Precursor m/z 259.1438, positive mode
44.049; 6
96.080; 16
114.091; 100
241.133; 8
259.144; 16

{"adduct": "[M+H]+", "formula": "C15H18N2O2", "neutral_losses": "H2O (water) to 241.133", "rdbe": "8", "groups": "alcohol, tertiary amine, benzene ring, piperidine", "smiles": "N1(Cc2cc(-c3ccccc3)on2)CCC(O)CC1", "instrument": "Orbitrap ID-X", "collision_energy": "NCE 30"}
